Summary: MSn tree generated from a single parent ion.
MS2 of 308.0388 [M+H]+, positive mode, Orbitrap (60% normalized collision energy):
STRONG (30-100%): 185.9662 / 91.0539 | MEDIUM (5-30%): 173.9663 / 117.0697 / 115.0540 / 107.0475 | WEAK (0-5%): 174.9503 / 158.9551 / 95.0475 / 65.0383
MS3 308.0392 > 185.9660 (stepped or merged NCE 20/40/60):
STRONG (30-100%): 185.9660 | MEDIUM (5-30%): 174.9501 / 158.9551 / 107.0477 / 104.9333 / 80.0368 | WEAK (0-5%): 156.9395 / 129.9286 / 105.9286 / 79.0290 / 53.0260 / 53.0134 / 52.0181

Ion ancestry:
C13H15BrN3O+ -(C8H10O)-> C5H5BrN3+
What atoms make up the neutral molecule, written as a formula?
C13H14BrN3O
What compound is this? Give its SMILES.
C(c1ccccc1)C(O)CNc1ncc(Br)cn1
Identified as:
1-[(5-Bromopyrimidin-2-yl)amino]-3-phenylpropan-2-ol
